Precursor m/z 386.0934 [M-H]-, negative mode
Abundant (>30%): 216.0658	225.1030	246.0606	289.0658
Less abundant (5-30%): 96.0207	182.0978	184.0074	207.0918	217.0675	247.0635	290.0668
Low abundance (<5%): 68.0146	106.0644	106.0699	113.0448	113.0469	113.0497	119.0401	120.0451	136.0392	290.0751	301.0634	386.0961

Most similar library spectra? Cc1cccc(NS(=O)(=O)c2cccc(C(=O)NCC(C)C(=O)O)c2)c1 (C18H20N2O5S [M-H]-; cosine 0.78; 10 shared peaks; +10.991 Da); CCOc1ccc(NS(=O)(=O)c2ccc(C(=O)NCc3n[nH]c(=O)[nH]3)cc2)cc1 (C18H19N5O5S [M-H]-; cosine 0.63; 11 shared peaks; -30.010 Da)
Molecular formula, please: C17H17N5O4S
What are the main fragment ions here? 289.0658 C14H13N2O3S-; 246.0606 C13H12NO2S-; 184.0074 C7H6NO3S-; 96.0207 C3H2N3O-
Structure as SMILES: S(=O)(=O)(Nc1ccc(C)cc1)c1ccc(C(=O)NCc2n[nH]c(=O)[nH]2)cc1
MS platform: Bruker timsTOF Pro 2
Energy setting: 40 eV
Collision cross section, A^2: 193.8
